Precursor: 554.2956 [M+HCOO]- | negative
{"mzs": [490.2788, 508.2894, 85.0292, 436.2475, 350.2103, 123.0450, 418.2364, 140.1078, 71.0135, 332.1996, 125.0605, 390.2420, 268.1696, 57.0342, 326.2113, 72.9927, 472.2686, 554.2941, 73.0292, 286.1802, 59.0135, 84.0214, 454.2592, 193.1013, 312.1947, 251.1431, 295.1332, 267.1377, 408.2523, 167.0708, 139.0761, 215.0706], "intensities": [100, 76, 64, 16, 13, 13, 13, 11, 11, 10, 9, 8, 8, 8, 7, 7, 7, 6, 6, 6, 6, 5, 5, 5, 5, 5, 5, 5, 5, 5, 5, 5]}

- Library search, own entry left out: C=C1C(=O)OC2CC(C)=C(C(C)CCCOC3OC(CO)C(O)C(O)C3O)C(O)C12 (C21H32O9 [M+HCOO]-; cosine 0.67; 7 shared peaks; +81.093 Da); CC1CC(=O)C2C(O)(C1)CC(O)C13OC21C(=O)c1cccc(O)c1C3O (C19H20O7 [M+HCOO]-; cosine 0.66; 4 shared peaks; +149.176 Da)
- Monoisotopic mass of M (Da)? 509.2989
- Possible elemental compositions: C31H43NO3S (+2.0 ppm), C27H43NO8 (-2.9 ppm), C25H43ClF3N3O2 (-4.3 ppm); 58 CHNOPSFCl formulas within 5 ppm
- Determine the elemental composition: C27H43NO8
- Which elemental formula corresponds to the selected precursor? C28H44NO10-
- What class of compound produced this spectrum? Steroids and steroid derivatives / Steroidal alkaloids
- What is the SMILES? CC1CCC2N(C1)CC1C(C(O)C(O)C3(O)C1CC14OC5(O)C(O)CCC1(C)C5CC(O)C34)C2(C)O
- Compound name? Germine
- Organism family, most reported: Melanthiaceae
- Instrument: Orbitrap ID-X, MSn scans merged into one pseudo-MS2
- Which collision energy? NCE 15/20/40/60 merged
